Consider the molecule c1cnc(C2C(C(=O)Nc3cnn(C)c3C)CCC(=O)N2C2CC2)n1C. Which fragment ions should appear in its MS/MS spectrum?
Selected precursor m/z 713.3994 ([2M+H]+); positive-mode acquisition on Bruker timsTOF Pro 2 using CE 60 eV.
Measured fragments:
Peak m/z	Relative intensity	annotation
83.0609	26	C4H7N2+
150.1054	11
163.0861	100	C9H11N2O+
189.0689	16
218.0938	43	C11H12N3O2+
220.1454	70	C12H18N3O+
246.1252	75	C13H16N3O2+
300.1471	82	C15H18N5O2+
Ion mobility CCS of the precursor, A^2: 258.1
